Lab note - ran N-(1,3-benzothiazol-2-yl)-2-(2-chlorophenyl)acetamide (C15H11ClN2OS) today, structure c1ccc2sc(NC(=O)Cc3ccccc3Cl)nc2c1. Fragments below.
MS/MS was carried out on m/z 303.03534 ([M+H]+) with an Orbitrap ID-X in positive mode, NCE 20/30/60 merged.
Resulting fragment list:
109.01049 / 2.9
124.02138 / 5.3
125.01515 / 34.1
151.03237 / 100.0
303.03559 / 27.3
